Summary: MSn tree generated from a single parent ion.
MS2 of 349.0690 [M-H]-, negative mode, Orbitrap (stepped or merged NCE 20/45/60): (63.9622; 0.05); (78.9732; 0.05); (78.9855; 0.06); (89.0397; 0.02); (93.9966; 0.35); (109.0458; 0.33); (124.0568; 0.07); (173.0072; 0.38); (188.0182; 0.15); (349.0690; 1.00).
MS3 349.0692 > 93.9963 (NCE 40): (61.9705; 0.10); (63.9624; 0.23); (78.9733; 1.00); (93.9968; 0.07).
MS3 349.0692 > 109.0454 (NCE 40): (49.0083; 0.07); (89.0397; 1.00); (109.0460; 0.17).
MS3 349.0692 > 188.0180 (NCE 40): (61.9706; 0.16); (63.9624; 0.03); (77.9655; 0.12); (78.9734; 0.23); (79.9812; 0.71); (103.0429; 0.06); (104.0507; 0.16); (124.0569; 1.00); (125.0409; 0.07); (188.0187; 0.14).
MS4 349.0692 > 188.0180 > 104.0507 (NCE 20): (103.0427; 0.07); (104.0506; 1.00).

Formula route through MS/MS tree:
C13H18FN2O4S2- -(C12H14FNO2S)-> CH4NO2S-
C13H18FN2O4S2- -(C6H12N2O4S2)-> C7H6F-
Question: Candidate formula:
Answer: C13H19FN2O4S2
Question: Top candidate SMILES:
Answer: c1(C)ccc(S(=O)(=O)N2CCCC(NS(C)(=O)=O)C2)cc1F
